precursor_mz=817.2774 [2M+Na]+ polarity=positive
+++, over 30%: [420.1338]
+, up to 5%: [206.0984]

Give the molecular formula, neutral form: C21H20FN3O4. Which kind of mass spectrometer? Bruker timsTOF Pro 2. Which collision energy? 60 eV. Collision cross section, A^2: 262.6.
